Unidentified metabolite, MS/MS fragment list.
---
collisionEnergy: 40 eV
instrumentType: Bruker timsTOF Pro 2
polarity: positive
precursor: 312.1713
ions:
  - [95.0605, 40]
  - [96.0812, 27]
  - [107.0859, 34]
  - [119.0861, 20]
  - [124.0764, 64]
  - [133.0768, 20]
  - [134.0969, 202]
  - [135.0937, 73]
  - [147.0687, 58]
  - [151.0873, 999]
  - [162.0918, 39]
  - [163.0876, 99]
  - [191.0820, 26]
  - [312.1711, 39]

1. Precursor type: [M+H]+
2. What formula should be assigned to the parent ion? C18H22N3O2+
3. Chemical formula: C18H21N3O2
4. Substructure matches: amide, benzene ring, pyrimidine
5. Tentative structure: Cc1ccc(C)c(NC(=O)Cn2cnc3c(c2=O)CCCC3)c1
6. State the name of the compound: N-(2,5-dimethylphenyl)-2-(4-oxo-3,4,5,6,7,8-hexahydroquinazolin-3-yl)acetamide
